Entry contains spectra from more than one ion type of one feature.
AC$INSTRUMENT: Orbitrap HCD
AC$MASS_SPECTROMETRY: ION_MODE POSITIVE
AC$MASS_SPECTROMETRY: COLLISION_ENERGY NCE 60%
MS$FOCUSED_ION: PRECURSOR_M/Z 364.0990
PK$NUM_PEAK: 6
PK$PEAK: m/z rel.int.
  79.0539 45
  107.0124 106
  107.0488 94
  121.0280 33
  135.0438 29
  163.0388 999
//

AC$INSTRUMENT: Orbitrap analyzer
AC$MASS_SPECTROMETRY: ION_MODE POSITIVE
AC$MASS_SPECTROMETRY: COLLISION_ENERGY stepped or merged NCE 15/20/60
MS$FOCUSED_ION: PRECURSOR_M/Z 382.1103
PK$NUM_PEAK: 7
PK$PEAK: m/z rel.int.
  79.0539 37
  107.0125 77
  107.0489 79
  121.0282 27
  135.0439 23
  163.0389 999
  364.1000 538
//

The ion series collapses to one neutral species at 381.1023 from 364.0990 as [M+H-H2O]+; 381.1030 from 382.1103 as [M+H]+.
FORMULA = C21H19NO4S
FRAGMENTS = from the [M+H-H2O]+ precursor, 163.0388 C9H7O3+; 121.0280 C7H5O2+; 107.0488 C7H7O+; 107.0124 C6H3O2+; 79.0539 C6H7+
SMILES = O=C(NCC(O)c1ccc(-c2cccs2)cc1)c1cccc2c1OCCO2
